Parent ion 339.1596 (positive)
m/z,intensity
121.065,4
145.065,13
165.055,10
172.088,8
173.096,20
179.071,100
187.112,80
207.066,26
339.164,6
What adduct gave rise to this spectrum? [M+H-2H2O]+
Which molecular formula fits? C21H26O6
Formula, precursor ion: C21H23O4+
Identify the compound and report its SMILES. COc1cc(CCc2ccc(OCC(O)C(C)(C)O)cc2)cc2c1OCO2
Library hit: 1-[4-[2-(7-methoxy-1,3-benzodioxol-5-yl)ethyl]phenoxy]-3-methylbutane-2,3-diol
MS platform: Orbitrap ID-X
Collision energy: NCE 30
